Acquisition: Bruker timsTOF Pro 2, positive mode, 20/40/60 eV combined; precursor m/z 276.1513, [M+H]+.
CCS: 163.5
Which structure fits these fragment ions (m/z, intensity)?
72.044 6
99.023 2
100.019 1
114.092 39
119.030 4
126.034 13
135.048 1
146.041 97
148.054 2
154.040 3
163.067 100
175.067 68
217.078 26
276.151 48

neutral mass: 275.1434
fragments: 175.067 C10H8FN2+, 163.067 C9H8FN2+, 146.041 C9H5FN+
formula: C15H18FN3O
rdbe: 8
smiles: CCCNC(=O)CCNc1ccc2ccc(F)cc2n1
